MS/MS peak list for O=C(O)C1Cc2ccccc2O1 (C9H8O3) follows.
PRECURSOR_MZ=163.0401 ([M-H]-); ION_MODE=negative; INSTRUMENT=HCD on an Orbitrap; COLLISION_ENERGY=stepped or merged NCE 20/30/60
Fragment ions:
{"masses": [119.0498,163.0399,93.0340,117.0340], "heights": [100,14,6,5], "assignment": ["C8H7O-","C9H7O3-","C6H5O-","C8H5O-"]}
